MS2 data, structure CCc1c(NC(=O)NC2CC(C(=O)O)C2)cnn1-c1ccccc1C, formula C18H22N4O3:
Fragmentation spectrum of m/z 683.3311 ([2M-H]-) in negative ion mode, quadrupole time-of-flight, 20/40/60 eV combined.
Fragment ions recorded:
strong (>30%): 341.162 [C18H21N4O3-]
medium (5-30%): 114.056 [C5H8NO2-] 140.035 [C6H6NO3-]
